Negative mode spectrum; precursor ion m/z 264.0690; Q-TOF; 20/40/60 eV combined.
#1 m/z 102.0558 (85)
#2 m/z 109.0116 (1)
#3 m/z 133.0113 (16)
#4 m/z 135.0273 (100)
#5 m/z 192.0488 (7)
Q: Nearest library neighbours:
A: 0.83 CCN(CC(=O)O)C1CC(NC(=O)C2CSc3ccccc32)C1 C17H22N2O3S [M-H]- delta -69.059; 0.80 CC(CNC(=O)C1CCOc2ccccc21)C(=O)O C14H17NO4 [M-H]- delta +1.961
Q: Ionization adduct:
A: [M-H]-
Q: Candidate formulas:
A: C14H8FN5 (-0.4 ppm), C13H15NO3S (-3.7 ppm), C11H9F2N5O (-4.7 ppm), C16H11NO3 (+9.0 ppm); 23 CHNOPSFCl formulas within 10 ppm
Q: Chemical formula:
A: C13H15NO3S
Q: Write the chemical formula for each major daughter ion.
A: 135.0273 C8H7S-, 133.0113 C8H5S-, 102.0558 C4H8NO2-
Q: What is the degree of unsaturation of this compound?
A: 7
Q: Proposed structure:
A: CN(CCC(=O)O)C(=O)C1CSc2ccccc21
Q: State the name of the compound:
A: 3-[1-(2,3-dihydro-1-benzothiophen-3-yl)-N-methylformamido]propanoic acid
